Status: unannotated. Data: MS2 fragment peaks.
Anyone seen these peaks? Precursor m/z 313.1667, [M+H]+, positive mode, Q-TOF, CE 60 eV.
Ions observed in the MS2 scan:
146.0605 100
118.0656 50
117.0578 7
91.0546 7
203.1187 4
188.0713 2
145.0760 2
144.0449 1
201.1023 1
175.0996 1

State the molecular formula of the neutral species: C17H20N4O2. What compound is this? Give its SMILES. CC(=O)N1CCc2cc(C(=O)NC(C)Cn3ccnc3)ccc21.
